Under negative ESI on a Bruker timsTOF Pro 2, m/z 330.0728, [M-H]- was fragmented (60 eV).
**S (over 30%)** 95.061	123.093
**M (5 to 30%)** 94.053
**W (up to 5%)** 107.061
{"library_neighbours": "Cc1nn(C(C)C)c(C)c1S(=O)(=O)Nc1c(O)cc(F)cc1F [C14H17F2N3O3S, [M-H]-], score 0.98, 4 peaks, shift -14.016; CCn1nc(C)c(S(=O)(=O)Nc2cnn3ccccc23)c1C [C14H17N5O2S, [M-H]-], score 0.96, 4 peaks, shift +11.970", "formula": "C13H15F2N3O3S", "smiles": "CCn1nc(C)c(S(=O)(=O)Nc2cc(F)cc(F)c2O)c1C"}
